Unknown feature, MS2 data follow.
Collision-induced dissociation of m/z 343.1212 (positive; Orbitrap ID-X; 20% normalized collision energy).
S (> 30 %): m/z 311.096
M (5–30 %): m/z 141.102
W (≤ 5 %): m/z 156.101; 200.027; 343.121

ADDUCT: [M+H]+
FORMULA: C16H20ClFN2O3
GROUPS: amide, methoxy, carbamate, benzene ring, piperidine, aryl fluoride, aryl chloride
SMILES: COC(=O)N1CCC(CNC(=O)Cc2c(F)cccc2Cl)CC1
